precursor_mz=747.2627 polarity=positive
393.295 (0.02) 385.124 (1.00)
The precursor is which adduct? [2M+Na]+
Molecular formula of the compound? C18H17F3N4O
Which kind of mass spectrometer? Bruker timsTOF Pro 2
Which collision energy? 20 eV
